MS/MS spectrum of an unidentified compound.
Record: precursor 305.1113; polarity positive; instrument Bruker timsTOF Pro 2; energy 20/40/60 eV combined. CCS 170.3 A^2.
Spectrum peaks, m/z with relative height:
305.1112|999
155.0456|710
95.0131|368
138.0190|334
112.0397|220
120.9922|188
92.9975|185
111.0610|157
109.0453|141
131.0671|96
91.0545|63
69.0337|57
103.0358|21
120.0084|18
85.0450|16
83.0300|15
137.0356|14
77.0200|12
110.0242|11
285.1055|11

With [M+H]+ as the ion type, we get M = 305.1113 - 1.0073 = 304.1040.
Even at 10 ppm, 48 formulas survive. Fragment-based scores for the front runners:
C13H15F3N2O3 +1.8 ppm, 100%
C11H12N8O3 +2.6 ppm, 87%
C13H18F2N2O2S -5.5 ppm, 100%
Fragment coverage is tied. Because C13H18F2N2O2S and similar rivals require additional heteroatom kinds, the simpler C13H15F3N2O3 is chosen (+1.8 ppm; RDBE 6).
Diagnostic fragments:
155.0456 C6H7N2O3+, loss of C7H9F3
138.0190 C6H4NO3+, loss of C7H12F3N
120.9922 C6HO3+, loss of C7H15F3N2
112.0397 C5H6NO2+, loss of C8H10F3NO
95.0131 C5H3O2+, loss of C8H13F3N2O
Cleaved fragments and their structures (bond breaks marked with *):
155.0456 *NC(=O)c1coc(C(N)=O)c1
138.0190 *C(=O)c1coc(C(N)=O)c1
120.9922 *C(=O)c1coc(C(*)=O)c1
112.0397 *c1coc(C(N)=O)c1
Taken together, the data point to N4-[3-(trifluoromethyl)cyclohexyl]furan-2,4-dicarboxamide (C13H15F3N2O3; NC(=O)c1cc(C(=O)NC2CCCC(C(F)(F)F)C2)co1).
Note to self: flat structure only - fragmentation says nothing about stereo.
